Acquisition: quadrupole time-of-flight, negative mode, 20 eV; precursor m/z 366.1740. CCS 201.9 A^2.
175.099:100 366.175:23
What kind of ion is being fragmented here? [M-H]-
Determine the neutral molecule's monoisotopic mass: 367.1808
Possible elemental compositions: C20H22FN5O (+1.2 ppm), C16H27F2NO6 (+1.7 ppm), C17H23F2N5O2 (-1.9 ppm), C16H30FNO5S (-4.3 ppm), C11H26ClN9O3 (-9.4 ppm); 49 CHNOPSFCl formulas within 10 ppm
So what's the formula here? C20H22FN5O
Top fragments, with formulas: 175.099 C9H11N4-
What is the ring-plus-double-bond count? 12
Top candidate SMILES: O=C(Nc1ccc2nnc(C(C)C)n2c1)NC1CC(c2cccc(F)c2)C1
